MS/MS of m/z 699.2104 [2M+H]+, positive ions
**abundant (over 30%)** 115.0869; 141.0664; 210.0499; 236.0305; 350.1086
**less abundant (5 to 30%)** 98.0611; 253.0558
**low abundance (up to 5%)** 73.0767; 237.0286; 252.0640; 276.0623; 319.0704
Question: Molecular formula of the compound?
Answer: C15H16FN5O2S
Question: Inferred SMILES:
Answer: CN1CC(NC(=O)Nc2nnc(Cc3cccc(F)c3)s2)CC1=O
Question: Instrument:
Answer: Bruker timsTOF Pro 2
Question: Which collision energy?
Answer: 40 eV
Question: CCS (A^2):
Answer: 271.9
